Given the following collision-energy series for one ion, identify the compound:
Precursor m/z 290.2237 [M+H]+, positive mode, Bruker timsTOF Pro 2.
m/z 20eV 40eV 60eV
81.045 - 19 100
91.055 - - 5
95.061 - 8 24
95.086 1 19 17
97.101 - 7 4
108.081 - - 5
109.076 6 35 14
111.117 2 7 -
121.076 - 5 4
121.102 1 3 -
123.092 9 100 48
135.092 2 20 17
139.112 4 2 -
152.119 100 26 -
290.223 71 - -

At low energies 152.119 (C8H14N3+) dominates the spectrum; 81.045 (C4H5N2+) does so at high energies.
{"formula": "C17H27N3O", "smiles": "CC1Cc2[nH]ncc2CN(C(=O)CC2CCCCC2C)C1", "name": "1-{7-methyl-1H,4H,5H,6H,7H,8H-pyrazolo[4,3-c]azepin-5-yl}-2-(2-methylcyclohexyl)ethan-1-one"}
